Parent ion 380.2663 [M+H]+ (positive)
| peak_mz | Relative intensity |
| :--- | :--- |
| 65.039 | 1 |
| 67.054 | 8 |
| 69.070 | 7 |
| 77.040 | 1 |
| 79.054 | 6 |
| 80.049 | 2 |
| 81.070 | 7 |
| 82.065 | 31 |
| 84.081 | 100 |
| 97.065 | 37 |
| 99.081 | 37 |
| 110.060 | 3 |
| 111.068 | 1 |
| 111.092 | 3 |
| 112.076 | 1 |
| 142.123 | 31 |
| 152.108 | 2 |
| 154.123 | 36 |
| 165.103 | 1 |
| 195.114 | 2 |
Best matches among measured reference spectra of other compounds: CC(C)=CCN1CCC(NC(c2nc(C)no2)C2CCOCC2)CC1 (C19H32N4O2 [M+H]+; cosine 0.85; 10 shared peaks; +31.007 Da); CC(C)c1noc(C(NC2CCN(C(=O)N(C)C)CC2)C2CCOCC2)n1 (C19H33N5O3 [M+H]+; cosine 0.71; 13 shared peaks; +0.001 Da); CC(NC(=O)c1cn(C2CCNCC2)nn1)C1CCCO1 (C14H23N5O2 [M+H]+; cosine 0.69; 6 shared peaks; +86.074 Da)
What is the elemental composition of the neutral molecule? C19H33N5O3
Which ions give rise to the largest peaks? 154.123 C9H16NO+, 99.081 C6H11O+, 97.065 C6H9O+, 84.081 C5H10N+, 82.065 C5H8N+
Which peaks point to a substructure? 84.081 = tetrahydropyridinium (piperidine type)
Proposed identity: N-ethyl-4-{[(oxan-4-yl)[3-(propan-2-yl)-1,2,4-oxadiazol-5-yl]methyl]amino}piperidine-1-carboxamide
Structure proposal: CCNC(=O)N1CCC(NC(c2nc(C(C)C)no2)C2CCOCC2)CC1
Instrument: Bruker timsTOF Pro 2
Collision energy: 60 eV
CCS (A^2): 193.2
